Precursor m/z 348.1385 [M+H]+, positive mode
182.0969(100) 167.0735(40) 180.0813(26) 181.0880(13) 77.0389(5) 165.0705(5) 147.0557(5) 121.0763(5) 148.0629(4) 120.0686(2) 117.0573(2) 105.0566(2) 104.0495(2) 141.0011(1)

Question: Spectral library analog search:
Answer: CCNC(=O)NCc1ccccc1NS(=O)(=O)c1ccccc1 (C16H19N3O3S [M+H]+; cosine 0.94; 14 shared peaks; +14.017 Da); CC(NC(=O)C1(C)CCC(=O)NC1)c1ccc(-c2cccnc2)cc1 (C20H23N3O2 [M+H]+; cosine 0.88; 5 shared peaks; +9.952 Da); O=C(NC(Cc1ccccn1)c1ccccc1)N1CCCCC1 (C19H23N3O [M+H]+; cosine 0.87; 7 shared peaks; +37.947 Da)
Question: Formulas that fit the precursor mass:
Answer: C13H24ClF2NO5 (+0.3 ppm), C17H18F5NO (+1.1 ppm), C17H21N3O3S (+2.5 ppm), C12H28Cl2N3O2P (+4.6 ppm), C14H25N3O3S2 (-7.2 ppm); 73 CHNOPSFCl formulas within 10 ppm
Question: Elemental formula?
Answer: C17H21N3O3S
Question: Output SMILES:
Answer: CCCNC(=O)NCc1ccccc1NS(=O)(=O)c1ccccc1
Question: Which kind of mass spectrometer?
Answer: Bruker timsTOF Pro 2
Question: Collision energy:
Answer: 40 eV
Question: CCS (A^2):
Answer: 179.0
